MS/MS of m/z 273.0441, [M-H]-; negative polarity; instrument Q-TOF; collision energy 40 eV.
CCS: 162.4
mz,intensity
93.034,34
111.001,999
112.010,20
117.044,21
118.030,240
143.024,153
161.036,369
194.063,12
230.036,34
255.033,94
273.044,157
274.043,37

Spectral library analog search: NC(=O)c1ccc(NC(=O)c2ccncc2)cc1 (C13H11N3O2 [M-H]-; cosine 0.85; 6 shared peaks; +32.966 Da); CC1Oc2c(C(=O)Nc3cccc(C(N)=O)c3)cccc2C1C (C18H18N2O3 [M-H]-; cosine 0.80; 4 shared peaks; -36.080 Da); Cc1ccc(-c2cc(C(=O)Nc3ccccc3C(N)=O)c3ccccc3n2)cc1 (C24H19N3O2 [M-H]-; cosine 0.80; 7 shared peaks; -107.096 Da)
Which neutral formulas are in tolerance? C14H11ClN2O2 (+1.7 ppm), C10H12FN2O4P (-1.8 ppm), C9H11ClF4N2O (+6.5 ppm), C8H13ClF2N2O4 (-6.6 ppm); 46 CHNOPSFCl formulas within 10 ppm
Determine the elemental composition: C14H11ClN2O2
Substructure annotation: amide, benzene ring, aryl chloride
Which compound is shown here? 4-(4-chlorobenzamido)benzamide
Which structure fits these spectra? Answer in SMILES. NC(=O)c1ccc(NC(=O)c2ccc(Cl)cc2)cc1
